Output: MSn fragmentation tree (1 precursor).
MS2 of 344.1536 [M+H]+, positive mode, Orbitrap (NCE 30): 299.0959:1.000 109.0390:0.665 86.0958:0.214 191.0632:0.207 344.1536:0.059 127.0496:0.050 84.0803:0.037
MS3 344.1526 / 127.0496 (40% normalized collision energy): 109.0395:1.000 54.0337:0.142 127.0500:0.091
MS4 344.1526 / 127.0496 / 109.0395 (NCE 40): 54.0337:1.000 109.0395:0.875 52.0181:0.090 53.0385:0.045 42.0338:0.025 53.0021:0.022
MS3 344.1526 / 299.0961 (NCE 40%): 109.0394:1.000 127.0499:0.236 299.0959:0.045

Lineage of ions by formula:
C17H22N5OS+, minus C2H7N gives C15H15N4OS+
Question: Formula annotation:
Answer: C17H21N5OS
Question: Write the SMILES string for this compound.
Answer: CN(C)CCCN(C(=O)c1ccn(C)n1)c1nc2ccccc2s1
